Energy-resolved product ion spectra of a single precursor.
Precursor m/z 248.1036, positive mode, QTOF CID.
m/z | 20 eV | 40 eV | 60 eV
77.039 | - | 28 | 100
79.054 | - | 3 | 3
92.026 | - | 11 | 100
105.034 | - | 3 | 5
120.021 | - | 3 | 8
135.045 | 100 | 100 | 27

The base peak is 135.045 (C8H7O2+) when the collision energy is low and 92.026 (C4H2N3+) when it is high.
Question: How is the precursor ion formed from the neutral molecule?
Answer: [M+H]+
Question: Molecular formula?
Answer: C12H13N3O3
Question: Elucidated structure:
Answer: CCc1nonc1NC(=O)c1ccccc1OC
